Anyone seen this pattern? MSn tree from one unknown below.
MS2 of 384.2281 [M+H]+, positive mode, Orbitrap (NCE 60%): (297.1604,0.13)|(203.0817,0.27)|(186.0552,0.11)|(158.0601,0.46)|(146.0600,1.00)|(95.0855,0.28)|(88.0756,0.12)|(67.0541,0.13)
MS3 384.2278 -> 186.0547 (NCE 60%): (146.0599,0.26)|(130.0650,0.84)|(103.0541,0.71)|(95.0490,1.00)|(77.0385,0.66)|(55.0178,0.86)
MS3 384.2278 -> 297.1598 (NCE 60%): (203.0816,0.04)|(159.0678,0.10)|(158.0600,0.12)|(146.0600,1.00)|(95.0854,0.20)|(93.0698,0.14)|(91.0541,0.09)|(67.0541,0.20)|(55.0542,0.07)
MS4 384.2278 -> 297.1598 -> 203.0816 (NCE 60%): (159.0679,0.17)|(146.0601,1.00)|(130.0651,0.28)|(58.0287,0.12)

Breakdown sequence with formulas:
C22H30N3O3+ -(C11H22N2O)-> C11H8NO2+
C22H30N3O3+ -(C4H9NO)-> C18H21N2O2+ -(C7H10)-> C11H11N2O2+
- Identify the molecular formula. C22H29N3O3
- Candidate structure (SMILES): O=C(Cn1ccc(=O)c2ccccc21)NCC1(N2CCOCC2)CCCCC1
